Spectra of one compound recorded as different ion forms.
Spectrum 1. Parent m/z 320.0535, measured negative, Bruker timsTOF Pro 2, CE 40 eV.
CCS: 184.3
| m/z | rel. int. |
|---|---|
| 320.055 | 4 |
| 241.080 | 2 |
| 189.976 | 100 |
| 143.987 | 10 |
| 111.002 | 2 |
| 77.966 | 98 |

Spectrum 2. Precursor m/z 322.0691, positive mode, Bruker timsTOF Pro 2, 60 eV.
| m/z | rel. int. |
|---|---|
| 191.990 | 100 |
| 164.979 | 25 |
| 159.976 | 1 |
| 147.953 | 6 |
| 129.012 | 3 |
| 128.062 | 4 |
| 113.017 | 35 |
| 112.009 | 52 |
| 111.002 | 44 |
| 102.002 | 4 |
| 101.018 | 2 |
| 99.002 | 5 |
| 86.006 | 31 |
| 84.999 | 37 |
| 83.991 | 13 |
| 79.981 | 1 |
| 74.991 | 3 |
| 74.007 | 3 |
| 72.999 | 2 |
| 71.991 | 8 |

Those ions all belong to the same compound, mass 321.0608 from 320.0535 as [M-H]-, 321.0618 from 322.0691 as [M+H]+.
What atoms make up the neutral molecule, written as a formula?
C14H15N3O2S2
Fragment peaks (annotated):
from the [M+H]+ precursor, 113.017 C4H5N2S+, 112.009 C4H4N2S+, 111.002 C4H3N2S+, 86.006 C3H4NS+, 84.999 C3H3NS+
Structure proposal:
NS(=O)(=O)c1cnc(N2CC=C(c3ccccc3)CC2)s1
